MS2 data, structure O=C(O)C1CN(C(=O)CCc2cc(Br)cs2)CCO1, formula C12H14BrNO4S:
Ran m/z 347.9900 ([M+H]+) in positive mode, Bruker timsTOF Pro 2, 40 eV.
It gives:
big peaks (> 30 %) at m/z 86.0610 [C4H8NO+], 174.9215 [C5H4BrS+].
mid-size peaks (5–30 %) at m/z 132.0659 [C5H10NO3+].
small peaks (≤ 5 %) at m/z 188.9366 [C6H6BrS+].
